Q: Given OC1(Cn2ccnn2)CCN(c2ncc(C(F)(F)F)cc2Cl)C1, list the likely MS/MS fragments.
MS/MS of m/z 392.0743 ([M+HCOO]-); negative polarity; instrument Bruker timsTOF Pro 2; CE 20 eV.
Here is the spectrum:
<peaks>
68.0252 (12)
261.0147 (5)
263.0202 (100)
346.0693 (90)
392.0732 (82)
</peaks>
